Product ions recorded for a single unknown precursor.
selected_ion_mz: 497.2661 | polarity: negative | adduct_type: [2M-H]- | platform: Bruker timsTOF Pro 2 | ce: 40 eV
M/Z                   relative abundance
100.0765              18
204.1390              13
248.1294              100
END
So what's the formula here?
C14H19NO3
Annotated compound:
3-[2-(2-methylbutanamido)ethyl]benzoic acid
Resolved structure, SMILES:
C(=O)(NCCc1cccc(C(=O)O)c1)C(C)CC
